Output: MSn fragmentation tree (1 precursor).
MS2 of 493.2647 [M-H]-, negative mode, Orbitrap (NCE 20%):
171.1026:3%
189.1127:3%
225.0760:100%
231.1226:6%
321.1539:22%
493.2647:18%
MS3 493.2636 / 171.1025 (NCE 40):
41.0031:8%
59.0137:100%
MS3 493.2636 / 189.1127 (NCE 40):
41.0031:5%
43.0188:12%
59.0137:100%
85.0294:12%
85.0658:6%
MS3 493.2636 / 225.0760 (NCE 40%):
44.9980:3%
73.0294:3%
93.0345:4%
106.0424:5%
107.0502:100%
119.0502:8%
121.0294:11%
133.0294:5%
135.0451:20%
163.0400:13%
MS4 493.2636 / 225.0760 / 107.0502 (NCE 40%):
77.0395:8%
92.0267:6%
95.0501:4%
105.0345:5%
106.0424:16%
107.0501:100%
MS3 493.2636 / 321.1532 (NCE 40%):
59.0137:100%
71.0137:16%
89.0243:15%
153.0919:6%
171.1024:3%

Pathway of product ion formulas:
C23H41O11-, minus C14H26O8 gives C9H15O3-
C23H41O11-, minus C14H24O7 gives C9H17O4-
C23H41O11-, minus C12H28O6 gives C11H13O5-, minus C4H6O4 gives C7H7O-
C23H41O11-, minus C9H16O3 gives C14H25O8-
{"formula": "C23H42O11", "class": "Organooxygen compounds / Carbohydrates and carbohydrate conjugates", "smiles": "C1(OC(CC(O)CC(=O)OC(CC(O)CC(=O)O)C(C)CC)C(C)CC)OC(CO)C(O)C1O"}
